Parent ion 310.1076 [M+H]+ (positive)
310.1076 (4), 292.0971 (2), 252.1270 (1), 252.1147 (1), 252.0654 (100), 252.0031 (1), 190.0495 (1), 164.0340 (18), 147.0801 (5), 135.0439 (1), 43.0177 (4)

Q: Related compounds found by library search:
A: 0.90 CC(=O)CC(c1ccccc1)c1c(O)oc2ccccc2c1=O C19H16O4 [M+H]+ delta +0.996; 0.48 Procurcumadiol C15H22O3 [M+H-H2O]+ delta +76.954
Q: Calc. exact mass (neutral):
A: 309.1001
Q: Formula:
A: C18H15NO4
Q: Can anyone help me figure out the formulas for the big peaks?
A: 252.0654 C15H10NO3+, 164.0340 C8H6NO3+, 147.0801 C10H11O+
Q: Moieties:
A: ketone; benzene ring; pyridine
Q: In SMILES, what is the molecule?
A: CC(=O)CC(c1ccccc1)c1c(O)c2ncccc2oc1=O
Q: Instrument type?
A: Orbitrap ID-X
Q: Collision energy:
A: NCE 20%
